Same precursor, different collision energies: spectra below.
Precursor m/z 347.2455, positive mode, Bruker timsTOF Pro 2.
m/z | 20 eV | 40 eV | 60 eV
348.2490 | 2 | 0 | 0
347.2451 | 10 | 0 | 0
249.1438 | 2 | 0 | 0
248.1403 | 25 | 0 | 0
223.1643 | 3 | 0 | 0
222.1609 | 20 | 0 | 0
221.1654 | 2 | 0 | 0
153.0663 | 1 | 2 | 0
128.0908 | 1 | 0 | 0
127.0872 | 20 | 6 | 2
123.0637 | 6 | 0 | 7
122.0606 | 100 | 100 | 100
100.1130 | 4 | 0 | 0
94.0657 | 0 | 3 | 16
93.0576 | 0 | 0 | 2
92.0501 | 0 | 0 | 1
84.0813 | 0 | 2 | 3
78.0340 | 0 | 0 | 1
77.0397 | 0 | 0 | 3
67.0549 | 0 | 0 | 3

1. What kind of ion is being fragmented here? [M+H]+
2. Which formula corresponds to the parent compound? C19H30N4O2
3. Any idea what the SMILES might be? C(=O)(c1ccc(C)n1C)N1CCC(NC(=O)NC2CCCCC2)CC1
